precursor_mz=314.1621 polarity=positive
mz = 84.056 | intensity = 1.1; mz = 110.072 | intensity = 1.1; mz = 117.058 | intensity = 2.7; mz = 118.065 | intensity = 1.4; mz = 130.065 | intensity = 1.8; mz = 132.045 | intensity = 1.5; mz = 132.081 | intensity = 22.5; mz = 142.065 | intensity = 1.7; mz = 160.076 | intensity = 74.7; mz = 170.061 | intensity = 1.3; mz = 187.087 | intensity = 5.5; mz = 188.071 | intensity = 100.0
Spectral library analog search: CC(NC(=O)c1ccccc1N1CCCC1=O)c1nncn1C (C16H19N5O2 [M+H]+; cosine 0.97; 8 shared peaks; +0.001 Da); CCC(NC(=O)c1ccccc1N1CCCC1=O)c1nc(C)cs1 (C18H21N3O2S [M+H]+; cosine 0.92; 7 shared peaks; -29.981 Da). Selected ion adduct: [M+H-H2O]+. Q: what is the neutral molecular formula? C16H21N5O3. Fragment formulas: 188.071 C11H10NO2+; 187.087 C11H11N2O+; 160.076 C10H10NO+; 132.081 C9H10N+. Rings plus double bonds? 9. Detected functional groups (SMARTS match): amide, tertiary amine, pyridine, pyrrolidine. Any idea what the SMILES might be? CC(=O)NCc1cc(OC2CCN(Cc3noc(C)n3)C2)ccn1. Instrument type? Bruker timsTOF Pro 2. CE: 40 eV. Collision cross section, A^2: 168.2.
